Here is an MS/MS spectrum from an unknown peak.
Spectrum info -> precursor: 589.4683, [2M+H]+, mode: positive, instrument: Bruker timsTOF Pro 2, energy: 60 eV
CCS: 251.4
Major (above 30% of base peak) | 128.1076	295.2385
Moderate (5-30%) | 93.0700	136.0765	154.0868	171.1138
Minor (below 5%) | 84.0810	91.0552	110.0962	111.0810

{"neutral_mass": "294.2307", "precursor_ion": "C34H61N4O4+", "fragments": "295.2385 C17H31N2O2+; 154.0868 C8H12NO2+; 128.1076 C7H14NO+", "diagnostic_ions": "84.0810 = tetrahydropyridinium (piperidine type)", "formula": "C17H30N2O2", "rdbe": "4", "groups": "alcohol; urea; piperidine; pyrrolidine", "smiles": "CC(CC1CCCCC1)NC(=O)N1C2CCC1CC(O)C2"}
